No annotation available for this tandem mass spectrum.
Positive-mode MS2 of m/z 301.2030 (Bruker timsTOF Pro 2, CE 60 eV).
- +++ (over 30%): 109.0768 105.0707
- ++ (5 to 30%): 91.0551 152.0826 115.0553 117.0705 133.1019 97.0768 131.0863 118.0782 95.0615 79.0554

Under [M+H]+, neutral M equals 301.2030 - 1.0073 = 300.1957 Da.
Filtering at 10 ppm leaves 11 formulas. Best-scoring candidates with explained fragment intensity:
C14H25FN4O2 -1.4 ppm, 81%
C17H24N4O +2.4 ppm, 100%
C10H21FN10 +7.5 ppm, 85%
m/z 152.0826: C7H10N3O+ (C17H24N4O); unassigned (C10H21FN10).
In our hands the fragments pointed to C17H24N4O: +2.4 ppm, RDBE 8.
Working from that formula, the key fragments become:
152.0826 C7H10N3O+, loss of C10H15N
133.1019 C10H13+, loss of C7H12N4O
131.0863 C10H11+, loss of C7H14N4O
117.0705 C9H9+, loss of C8H16N4O
115.0553 C9H7+, loss of C8H18N4O
109.0768 C6H9N2+, loss of C11H16N2O
105.0707 C8H9+, loss of C9H16N4O
97.0768 C5H9N2+, loss of C12H16N2O
91.0551 C7H7+, loss of C10H18N4O; benzyl/tropylium
This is 3-[(1,3-dimethyl-1H-pyrazol-5-yl)methyl]-1-[1-(2,3-dimethylphenyl)ethyl]urea (C17H24N4O): c1ccc(C)c(C)c1C(C)NC(=O)NCc1cc(C)nn1C
